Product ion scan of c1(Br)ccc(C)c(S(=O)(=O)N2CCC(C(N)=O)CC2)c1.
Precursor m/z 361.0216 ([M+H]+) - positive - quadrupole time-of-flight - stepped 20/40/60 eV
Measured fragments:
90.0469 412 C7H6+
168.9655 999 C7H6Br+
261.9534 280 C8H9BrNO2S+
316.0006 612 C12H15BrNO2S+
343.9960 328 C13H15BrNO3S+
Collision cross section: 168.6
